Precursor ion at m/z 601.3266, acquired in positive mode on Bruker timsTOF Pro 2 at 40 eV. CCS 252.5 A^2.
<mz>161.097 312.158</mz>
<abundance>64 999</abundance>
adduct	[2M+Na]+
formula	C17H23NO3
precursor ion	C34H46N2NaO6+
fragments	312.158 C17H23NNaO3+; 161.097 C11H13O+
groups	amide, methoxy, benzene ring
smiles	COc1ccc(C(NC(=O)COCC2CC2)C2CC2)cc1
name	N-[cyclopropyl(4-methoxyphenyl)methyl]-2-(cyclopropylmethoxy)acetamide
